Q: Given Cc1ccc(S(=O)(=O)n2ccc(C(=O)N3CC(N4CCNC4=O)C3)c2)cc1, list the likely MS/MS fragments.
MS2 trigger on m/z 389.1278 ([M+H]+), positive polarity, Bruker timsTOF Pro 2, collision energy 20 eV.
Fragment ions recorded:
> 99.056 ... 18 C4H7N2O+
> 113.071 ... 4 C5H9N2O+
> 125.072 ... 39 C6H9N2O+
> 143.082 ... 63
> 155.017 ... 3 C7H7O2S+
> 248.038 ... 51 C12H10NO3S+
> 250.036 ... 3
> 265.063 ... 4 C12H13N2O3S+
> 303.080 ... 3 C15H15N2O3S+
> 389.128 ... 100 C18H21N4O4S+
